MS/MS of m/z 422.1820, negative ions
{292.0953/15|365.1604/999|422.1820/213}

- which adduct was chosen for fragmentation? [M-H]-
- Formula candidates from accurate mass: C17H34ClN5OS2 (-0.1 ppm), C16H30ClN5O6 (+1.9 ppm), C22H25N5O4 (-3.3 ppm), C18H35ClN3O2PS (+3.9 ppm); 57 CHNOPSFCl formulas within 5 ppm
- Elemental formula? C22H25N5O4
- Product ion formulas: 365.1604 C20H21N4O3-
- Translate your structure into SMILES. c1c(C)cncc1Oc1cc(NC(=O)NC)ncc1-c1ccc(OCC(C)(C)O)nc1
- MS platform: Orbitrap ID-X
- Collision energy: NCE 20
